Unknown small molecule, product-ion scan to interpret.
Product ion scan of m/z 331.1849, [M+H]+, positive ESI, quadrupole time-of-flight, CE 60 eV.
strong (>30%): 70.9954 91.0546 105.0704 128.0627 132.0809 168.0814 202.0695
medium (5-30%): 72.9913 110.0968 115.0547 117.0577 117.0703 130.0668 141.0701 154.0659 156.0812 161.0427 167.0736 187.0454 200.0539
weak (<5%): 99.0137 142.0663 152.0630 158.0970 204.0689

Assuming [M+H]+, subtracting the adduct gives 331.1849 - 1.0073 = 330.1776 Da for the neutral.
Q: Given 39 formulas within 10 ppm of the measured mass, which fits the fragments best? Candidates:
C19H26N2OS +3.1 ppm, 97%
C12H23FN8S +7.8 ppm, 69%
C16H22N6O2 -8.5 ppm, 59%
C10H25F2N6O2P +9.6 ppm, 53%
C19H23FN2O2 +9.9 ppm, 60%
Result: C19H26N2OS explains the most MS/MS signal at +3.1 ppm, RDBE 8.
Which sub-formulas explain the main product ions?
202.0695 C12H12NS+, loss of C7H15NO
200.0539 C12H10NS+, loss of C7H17NO
187.0454 C11H9NS+, loss of C8H18NO
110.0968 C7H12N+, loss of C12H15NOS
105.0704 C8H9+, loss of C11H18N2OS
99.0137 C4H5NS+, loss of C15H22NO
91.0546 C7H7+, loss of C12H20N2OS; benzyl/tropylium
Structure: CC1CCN(Cc2csc(CCc3ccccc3)n2)CC1CO (C19H26N2OS).
